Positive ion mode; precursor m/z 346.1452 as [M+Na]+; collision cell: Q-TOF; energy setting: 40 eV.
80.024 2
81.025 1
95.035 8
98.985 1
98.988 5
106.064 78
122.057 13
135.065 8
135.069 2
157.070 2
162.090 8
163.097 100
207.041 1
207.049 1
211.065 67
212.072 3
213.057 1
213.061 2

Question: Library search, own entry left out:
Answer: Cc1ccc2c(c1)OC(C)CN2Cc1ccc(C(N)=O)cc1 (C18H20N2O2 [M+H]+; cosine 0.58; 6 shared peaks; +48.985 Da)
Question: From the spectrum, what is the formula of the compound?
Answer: C17H25NO3S
Question: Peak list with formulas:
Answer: 211.065 C8H14NNaO2S+; 163.097 C8H14NNaO+; 162.090 C8H13NNaO+; 122.057 C5H9NNaO+; 106.064 C5H9NNa+
Question: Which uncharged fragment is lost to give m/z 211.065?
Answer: C9H11O
Question: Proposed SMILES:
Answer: O(C)c1ccc(C)cc1CS(=O)C(C)C(=O)NC1CCCC1
